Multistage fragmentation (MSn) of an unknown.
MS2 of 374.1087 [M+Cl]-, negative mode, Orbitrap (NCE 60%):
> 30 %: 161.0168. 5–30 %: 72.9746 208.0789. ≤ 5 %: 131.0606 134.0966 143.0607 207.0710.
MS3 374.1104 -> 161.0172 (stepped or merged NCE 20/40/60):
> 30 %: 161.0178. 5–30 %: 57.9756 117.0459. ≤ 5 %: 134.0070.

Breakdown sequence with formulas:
C19H21ClN3OS- -(C11H16ClNO)-> C8H5N2S-
Question: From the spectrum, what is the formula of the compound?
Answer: C19H21N3OS
Question: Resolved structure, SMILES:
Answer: Cc1cc(C)c(NC(=O)CSCc2nc3ccccc3[nH]2)c(C)c1
